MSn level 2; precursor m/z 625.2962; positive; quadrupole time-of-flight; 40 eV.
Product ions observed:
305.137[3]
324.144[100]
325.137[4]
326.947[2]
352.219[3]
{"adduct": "[2M+Na]+", "neutral_mass": "301.1539", "formula": "C15H19N5O2", "precursor_ion": "C30H38N10NaO4+", "fragments": "324.144 C15H19N5NaO2+", "groups": "amide; pyrrolidine; pyrazole", "smiles": "Cc1cnn(CC(=O)N2CCCC2c2noc(C3CC3)n2)c1"}
